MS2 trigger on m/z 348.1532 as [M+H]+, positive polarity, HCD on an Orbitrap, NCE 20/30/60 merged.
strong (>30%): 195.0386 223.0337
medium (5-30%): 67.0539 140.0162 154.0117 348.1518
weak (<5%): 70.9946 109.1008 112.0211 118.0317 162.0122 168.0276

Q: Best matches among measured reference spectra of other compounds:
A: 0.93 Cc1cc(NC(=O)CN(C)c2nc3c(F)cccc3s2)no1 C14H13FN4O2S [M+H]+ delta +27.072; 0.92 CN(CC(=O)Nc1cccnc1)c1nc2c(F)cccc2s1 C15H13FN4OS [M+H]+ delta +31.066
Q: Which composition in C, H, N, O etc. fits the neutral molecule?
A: C18H22FN3OS
Q: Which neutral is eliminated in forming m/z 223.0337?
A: C8H15N
Q: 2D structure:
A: CN(CC(=O)NCCC1=CCCCC1)c1nc2c(F)cccc2s1
